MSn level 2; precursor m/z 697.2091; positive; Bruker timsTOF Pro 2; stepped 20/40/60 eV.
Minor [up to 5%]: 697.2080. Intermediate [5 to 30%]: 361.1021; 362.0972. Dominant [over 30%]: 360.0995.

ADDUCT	[2M+Na]+
NEUTRAL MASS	337.1096
FORMULA	C15H19N3O4S
